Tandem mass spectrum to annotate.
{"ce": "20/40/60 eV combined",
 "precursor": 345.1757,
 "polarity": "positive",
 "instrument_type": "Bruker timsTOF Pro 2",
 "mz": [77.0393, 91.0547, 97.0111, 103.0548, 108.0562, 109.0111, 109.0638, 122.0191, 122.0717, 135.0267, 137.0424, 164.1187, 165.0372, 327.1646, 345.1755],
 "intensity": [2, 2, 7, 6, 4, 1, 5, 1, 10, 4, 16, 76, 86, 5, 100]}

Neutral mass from [M+H]+: 345.1757 - 1.0073 = 344.1684 Da.
Accurate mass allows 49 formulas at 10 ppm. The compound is C18H24N4OS (+3.9 ppm, 9 rings plus double bonds).
The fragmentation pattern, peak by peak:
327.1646 C18H23N4S+, loss of water (H2O)
165.0372 C9H9OS+, loss of C9H16N4
164.1187 C9H14N3+, loss of C9H11NOS
137.0424 C8H9S+, loss of C10H16N4O
122.0717 C6H8N3+, loss of C12H17NOS
108.0562 C5H6N3+, loss of C13H19NOS
97.0111 C5H5S+, loss of C13H20N4O
Q: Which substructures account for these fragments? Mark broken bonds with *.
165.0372 *C(=O)c1csc2c1CCCC2
164.1187 *CCc1nnc2n1CCCCC2
137.0424 *c1csc2c1CCCC2
What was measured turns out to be O=C(NCCc1nnc2n1CCCCC2)c1csc2c1CCCC2, i.e. C18H24N4OS.
